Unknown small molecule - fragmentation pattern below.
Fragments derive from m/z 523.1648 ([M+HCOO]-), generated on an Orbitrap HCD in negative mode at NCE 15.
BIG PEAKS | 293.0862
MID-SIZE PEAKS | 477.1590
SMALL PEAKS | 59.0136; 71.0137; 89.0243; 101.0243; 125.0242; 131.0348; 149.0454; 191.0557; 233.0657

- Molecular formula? C20H30O13
- Putative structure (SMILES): COc1cc(OC2OC(COC3OCC(O)C(O)C3O)C(O)C(O)C2O)cc(OC)c1OC
